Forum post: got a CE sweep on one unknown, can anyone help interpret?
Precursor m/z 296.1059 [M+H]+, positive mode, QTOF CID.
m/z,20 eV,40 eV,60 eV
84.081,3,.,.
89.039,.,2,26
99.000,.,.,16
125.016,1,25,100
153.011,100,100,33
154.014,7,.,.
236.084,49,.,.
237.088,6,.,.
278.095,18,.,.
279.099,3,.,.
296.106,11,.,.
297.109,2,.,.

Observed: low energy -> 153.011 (C8H6ClO+) base peak; high energy -> 125.016 (C7H6Cl+) base peak.
Give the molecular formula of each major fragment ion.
278.095 C15H17ClNO2+; 236.084 C13H15ClNO+; 153.011 C8H6ClO+; 125.016 C7H6Cl+; 89.039 C7H5+
Formula:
C15H18ClNO3
Structure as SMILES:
Cc1cccc(C(=O)N2CCCCC2CC(=O)O)c1Cl
Which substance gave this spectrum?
2-[1-(2-chloro-3-methylbenzoyl)piperidin-2-yl]acetic acid
